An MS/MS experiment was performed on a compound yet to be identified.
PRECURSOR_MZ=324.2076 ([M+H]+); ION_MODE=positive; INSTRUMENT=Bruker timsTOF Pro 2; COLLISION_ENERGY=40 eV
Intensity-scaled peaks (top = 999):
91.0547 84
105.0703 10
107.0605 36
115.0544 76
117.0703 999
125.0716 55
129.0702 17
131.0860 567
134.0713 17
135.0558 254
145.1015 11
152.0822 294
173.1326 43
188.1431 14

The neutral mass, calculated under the [M+H]+ assumption, is 324.2076 - 1.0073 = 323.2003 Da.
Candidates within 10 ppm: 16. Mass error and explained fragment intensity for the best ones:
C20H25N3O +1.7 ppm, 100%
C17H26FN3O2 -1.8 ppm, 100%
C18H30NO2P -3.4 ppm, 74%
C13H22FN9 +6.5 ppm, 76%
C17H29N3OS -8.7 ppm, 100%
Coverage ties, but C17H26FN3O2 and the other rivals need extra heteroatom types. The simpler C20H25N3O is right (+1.7 ppm; RDBE 10).
Annotated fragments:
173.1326 C13H17+, loss of C7H9N3O
152.0822 C7H10N3O+, loss of C13H16
135.0558 C7H7N2O+, loss of C13H19N
131.0860 C10H11+, loss of C10H15N3O
117.0703 C9H9+, loss of C11H17N3O
115.0544 C9H7+, loss of C11H19N3O
91.0547 C7H7+, loss of C13H19N3O; benzyl/tropylium
Bond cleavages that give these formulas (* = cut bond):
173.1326 *C1CC(C)(C)CCc2ccccc21
152.0822 *NC(=O)CCc1cncnc1
135.0558 *C(=O)CCc1cncnc1
91.0547 *Cc1ccccc1*
Match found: C20H25N3O / CC1(C)CCc2ccccc2C(NC(=O)CCc2cncnc2)C1
